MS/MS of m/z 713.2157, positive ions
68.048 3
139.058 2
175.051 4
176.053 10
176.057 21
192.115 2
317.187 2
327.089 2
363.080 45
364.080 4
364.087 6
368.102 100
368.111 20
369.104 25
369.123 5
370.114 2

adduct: [2M+Na]+
formula: C17H16FN3O4
rdbe: 11
smiles: Cc1noc(C2CC(O)CN2C(=O)C2=Cc3cc(F)ccc3OC2)n1
instrument: Bruker timsTOF Pro 2
collision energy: 20/40/60 eV combined
ccs: 251.0
